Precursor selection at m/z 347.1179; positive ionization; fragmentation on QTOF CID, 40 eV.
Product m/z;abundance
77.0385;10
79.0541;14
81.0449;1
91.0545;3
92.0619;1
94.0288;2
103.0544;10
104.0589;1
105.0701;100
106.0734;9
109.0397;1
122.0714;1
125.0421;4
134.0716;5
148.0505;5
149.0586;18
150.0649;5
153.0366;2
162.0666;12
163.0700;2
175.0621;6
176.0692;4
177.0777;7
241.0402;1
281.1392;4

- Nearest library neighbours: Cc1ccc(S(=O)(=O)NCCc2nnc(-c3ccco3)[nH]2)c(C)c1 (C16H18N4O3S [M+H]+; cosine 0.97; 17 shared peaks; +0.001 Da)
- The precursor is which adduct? [M+H]+
- Anyone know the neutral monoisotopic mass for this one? 346.1100
- Formulas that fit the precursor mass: C11H21F2N2O6P (+0.3 ppm), C16H18N4O3S (+1.9 ppm), C12H26O7S2 (-4.0 ppm), C11H16F2N8OS (-8.6 ppm); 90 CHNOPSFCl formulas within 10 ppm
- Molecular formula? C16H18N4O3S
- Molecular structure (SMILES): Cc1ccc(C)c(S(=O)(=O)NCCc2nnc(-c3ccco3)[nH]2)c1
